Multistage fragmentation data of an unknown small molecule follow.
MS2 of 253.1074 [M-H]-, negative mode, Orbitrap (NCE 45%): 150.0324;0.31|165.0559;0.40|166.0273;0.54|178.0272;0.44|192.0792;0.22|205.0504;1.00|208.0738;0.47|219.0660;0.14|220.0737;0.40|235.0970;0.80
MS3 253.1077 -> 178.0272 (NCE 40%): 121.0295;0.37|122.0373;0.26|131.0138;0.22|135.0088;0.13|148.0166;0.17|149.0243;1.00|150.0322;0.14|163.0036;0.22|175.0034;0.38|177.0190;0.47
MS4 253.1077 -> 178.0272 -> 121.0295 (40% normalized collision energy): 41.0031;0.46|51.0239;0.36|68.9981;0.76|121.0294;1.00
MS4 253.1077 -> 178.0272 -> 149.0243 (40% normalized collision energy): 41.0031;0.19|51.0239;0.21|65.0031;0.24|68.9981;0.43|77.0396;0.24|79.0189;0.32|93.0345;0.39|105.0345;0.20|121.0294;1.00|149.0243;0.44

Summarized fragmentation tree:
C13H17O5- -(C4H11O)-> C9H6O4- -(C2HO2)-> C7H5O2-
C13H17O5- -(C4H11O)-> C9H6O4- -(CHO)-> C8H5O3-
{"formula": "C13H18O5", "smiles": "CCCC(=O)c1c(OC)cc(O)c(CCO)c1O", "name": "Phomalone"}
